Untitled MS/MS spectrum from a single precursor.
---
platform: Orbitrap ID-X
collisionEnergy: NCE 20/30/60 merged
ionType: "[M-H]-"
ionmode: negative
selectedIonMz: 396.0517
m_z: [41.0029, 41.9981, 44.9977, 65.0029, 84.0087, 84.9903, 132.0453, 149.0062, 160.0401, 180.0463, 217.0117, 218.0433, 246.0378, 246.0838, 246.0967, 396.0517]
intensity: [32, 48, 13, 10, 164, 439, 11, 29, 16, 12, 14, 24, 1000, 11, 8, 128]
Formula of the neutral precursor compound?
C18H14F3NO4S
Q: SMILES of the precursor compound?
C(=O)(NCC(O)c1ccc(-c2cccs2)o1)c1ccc(OC(F)(F)F)cc1
